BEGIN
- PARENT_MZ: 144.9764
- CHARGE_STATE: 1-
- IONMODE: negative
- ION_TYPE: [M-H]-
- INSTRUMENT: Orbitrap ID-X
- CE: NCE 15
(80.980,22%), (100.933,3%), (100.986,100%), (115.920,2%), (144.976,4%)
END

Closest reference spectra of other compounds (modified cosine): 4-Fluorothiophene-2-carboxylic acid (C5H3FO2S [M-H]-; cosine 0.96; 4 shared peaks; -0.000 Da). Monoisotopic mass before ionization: 145.9838. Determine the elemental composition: C5H3FO2S. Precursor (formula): C5H2FO2S-. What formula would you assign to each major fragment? 100.986 C4H2FS-; 80.980 C4HS-. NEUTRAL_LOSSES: CO2 (carbon dioxide) to 100.986. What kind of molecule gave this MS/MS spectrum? Thiophenes / Thiophene carboxylic acids and derivatives. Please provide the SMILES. c1cc(C(=O)O)sc1F. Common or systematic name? 5-fluorothiophene-2-carboxylic acid.
